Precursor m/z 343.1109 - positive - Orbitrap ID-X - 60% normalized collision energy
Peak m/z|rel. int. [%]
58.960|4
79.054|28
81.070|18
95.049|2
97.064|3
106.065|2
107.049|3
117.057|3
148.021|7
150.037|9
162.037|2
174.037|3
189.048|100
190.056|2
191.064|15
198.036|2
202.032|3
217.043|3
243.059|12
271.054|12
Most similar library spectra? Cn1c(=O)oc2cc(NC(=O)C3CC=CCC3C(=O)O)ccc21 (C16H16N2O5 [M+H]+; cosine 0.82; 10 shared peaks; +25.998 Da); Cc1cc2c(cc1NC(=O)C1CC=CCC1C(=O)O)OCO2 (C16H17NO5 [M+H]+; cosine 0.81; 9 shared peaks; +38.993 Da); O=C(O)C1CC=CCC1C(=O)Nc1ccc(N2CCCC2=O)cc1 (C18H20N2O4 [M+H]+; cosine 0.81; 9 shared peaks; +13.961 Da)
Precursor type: [M+H]+
Formula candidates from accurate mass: C18H18N2O3S (-0.6 ppm), C9H20FN6O3PS (-0.9 ppm), C12H19N6O2PS (+2.5 ppm), C13H18F4N2O2S (+3.3 ppm); 44 CHNOPSFCl formulas within 5 ppm
So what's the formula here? C18H18N2O3S
What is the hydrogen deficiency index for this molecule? 11
Enter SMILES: Cc1nc(-c2ccc(NC(=O)C3CC=CCC3C(=O)O)cc2)cs1
